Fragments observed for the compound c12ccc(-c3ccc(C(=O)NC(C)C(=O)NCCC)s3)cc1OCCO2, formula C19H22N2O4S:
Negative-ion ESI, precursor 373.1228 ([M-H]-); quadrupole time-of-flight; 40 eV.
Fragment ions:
(140.059 141) [C6H8N2O2-]
(155.082 653) [C7H11N2O2-]
(187.020 28)
(189.002 457) [C10H5O2S-]
(217.033 1000) [C12H9O2S-]
